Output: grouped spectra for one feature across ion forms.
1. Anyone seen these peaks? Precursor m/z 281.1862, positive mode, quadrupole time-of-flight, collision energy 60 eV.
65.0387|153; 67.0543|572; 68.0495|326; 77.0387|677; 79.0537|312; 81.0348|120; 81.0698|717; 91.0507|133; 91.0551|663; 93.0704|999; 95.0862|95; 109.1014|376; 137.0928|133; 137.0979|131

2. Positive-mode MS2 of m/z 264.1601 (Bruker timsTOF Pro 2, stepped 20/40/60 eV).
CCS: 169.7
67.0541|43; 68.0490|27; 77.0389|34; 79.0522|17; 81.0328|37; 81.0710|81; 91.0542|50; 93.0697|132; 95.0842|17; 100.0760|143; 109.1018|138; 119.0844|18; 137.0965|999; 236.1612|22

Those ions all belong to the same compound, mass 280.1789 from 281.1862 as [M+H]+, 280.1794 from 264.1601 as [M+H-NH3]+.
{"formula": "C15H24N2O3", "fragments": "from the [M+H-NH3]+ precursor, 137.0965 C9H13O+, 109.1018 C8H13+, 100.0760 C5H10NO+, 93.0697 C7H9+, 81.0710 C6H9+", "smiles": "COC1CC(C(N)=O)N(C(=O)C=C2CCC(C)CC2)C1"}
